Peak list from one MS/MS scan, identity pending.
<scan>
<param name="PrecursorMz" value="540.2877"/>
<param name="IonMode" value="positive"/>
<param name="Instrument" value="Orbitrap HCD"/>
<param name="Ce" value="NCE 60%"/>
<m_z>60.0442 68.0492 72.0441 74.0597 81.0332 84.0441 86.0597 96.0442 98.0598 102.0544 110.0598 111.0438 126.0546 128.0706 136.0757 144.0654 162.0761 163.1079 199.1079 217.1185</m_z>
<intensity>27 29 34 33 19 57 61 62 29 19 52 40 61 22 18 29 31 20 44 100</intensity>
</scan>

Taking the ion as [M+H]+, the neutral mass is 540.2877 - 1.0073 = 539.2804 Da.
Of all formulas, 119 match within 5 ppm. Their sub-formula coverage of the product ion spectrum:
C21H41N5O11 +0.3 ppm, 100%
C27H39F2N3O6 -0.5 ppm, 100%
C22H45N5O6S2 -1.3 ppm, 100%
Tied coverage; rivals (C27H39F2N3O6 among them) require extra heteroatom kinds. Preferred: C21H41N5O11, +0.3 ppm, RDBE 4.
Candidate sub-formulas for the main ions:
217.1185 C9H17N2O4+, loss of C12H25N3O7
126.0546 C6H8NO2+, loss of C15H34N4O9
96.0442 C5H6NO+, loss of C16H36N4O10
86.0597 C4H8NO+, loss of C17H34N4O10
84.0441 C4H6NO+, loss of C17H36N4O10
NP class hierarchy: Carbohydrates > Polyols > Amino cyclitols
Source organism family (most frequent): Streptomycetaceae
Spectrum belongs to apramycin (C21H41N5O11); structure given as CNC1C(OC2OC(CO)C(N)C(O)C2O)OC2CC(N)C(OC3C(N)CC(N)C(O)C3O)OC2C1O.
